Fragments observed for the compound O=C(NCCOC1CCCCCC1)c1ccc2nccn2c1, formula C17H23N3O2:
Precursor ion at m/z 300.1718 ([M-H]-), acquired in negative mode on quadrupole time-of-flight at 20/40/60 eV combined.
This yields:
# Weak, <5%
91.0300, 168.0571
# Medium, 5-30%
111.0815, 113.0971, 186.0672
# Strong, >30%
117.0457, 300.1721
